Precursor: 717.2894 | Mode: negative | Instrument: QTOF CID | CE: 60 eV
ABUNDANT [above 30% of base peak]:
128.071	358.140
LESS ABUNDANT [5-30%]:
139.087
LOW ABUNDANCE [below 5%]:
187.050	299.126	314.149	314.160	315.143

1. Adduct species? [2M-H]-
2. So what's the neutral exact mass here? 359.1481
3. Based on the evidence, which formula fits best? C18H21N3O5
4. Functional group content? carboxylic acid, amide, methoxy, benzene ring, pyrrolidine
5. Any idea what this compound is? 1-{3-[3-(4-methoxyphenyl)-1,2,4-oxadiazol-5-yl]propanoyl}-3-methylpyrrolidine-3-carboxylic acid
6. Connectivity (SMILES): COc1ccc(-c2noc(CCC(=O)N3CCC(C)(C(=O)O)C3)n2)cc1
